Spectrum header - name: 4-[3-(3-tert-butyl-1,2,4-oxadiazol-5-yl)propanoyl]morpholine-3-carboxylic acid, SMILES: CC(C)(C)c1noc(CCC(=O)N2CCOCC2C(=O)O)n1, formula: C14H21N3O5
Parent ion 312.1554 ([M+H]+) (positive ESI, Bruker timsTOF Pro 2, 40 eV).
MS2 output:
strong (>30%): 86.060 [C4H8NO+] 132.066 [C5H10NO3+] 214.072
medium (5-30%): 130.050 [C5H8NO3+] 140.071 [C7H10NO2+] 168.066 [C8H10NO3+] 186.077 [C8H12NO4+]
weak (<5%): 112.076 [C6H10NO+] 125.037 181.095 181.100 203.028
CCS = 170.7
